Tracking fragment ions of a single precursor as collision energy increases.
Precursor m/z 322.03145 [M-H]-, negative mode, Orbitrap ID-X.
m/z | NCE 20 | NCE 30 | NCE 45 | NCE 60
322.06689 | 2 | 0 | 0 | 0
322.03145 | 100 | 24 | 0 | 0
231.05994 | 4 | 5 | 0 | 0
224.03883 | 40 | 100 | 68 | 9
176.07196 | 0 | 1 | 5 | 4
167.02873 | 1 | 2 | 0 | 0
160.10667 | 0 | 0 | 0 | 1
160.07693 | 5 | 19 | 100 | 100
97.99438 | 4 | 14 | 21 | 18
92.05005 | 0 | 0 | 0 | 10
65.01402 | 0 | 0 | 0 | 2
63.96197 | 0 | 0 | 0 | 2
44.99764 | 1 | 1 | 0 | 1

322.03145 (C13H12N3O3S2-) is most intense at low collision energy but is overtaken by 160.07693 (C10H10NO-) at high collision energy.
Q: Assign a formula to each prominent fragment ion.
224.03883 C10H10NO3S-, 160.07693 C10H10NO-, 97.99438 C3H2N2S-, 92.05005 C6H6N-
Which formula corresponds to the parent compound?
C13H13N3O3S2
Canonical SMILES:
c1cc(NC(=O)C2CC2)ccc1S(=O)(=O)Nc1nccs1
